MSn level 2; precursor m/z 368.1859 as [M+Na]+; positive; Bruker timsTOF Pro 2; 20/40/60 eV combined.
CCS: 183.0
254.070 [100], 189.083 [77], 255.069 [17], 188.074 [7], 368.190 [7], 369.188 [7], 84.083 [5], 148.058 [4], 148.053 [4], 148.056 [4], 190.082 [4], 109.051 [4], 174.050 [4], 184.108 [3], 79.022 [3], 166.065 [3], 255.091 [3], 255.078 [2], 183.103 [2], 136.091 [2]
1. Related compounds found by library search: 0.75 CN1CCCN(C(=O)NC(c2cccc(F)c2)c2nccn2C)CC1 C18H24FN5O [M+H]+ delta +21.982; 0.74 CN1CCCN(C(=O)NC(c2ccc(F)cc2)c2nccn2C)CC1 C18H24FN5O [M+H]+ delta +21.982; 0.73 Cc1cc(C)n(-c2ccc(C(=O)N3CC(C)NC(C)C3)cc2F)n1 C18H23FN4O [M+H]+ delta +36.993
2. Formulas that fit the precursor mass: C18H24FN5O (+0.6 ppm), C19H33Cl2N (-6.7 ppm), C12H29ClFN5O3 (+6.9 ppm); 26 CHNOPSFCl formulas within 10 ppm
3. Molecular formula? C18H24FN5O
4. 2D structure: c1ccc(C(NC(=O)N2CCCN(C)CC2)c2nccn2C)c(F)c1
